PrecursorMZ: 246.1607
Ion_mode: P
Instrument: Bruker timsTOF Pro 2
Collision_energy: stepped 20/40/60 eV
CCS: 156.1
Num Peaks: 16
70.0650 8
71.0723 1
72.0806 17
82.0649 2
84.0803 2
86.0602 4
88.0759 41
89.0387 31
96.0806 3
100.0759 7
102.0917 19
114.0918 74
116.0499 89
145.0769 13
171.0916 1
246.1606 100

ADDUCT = [M+H]+
CANDIDATE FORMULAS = C14H19N3O (+2.5 ppm), C9H19F4N3 (+7.8 ppm), C7H16FN9 (+8.8 ppm); 6 CHNOPSFCl formulas within 10 ppm
FORMULA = C14H19N3O
SMILES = CN1CCOC(CNCc2cccc(C#N)c2)C1
